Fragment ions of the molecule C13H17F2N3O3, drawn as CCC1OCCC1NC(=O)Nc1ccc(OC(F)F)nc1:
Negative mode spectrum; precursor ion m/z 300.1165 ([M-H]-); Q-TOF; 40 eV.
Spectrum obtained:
91.0306;6.4%, 92.0144;4.2%, 108.0333;69.6%, 111.0363;8.0%, 119.0248;28.1%, 139.0312;7.1%, 159.0377;100.0%
CCS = 171.5
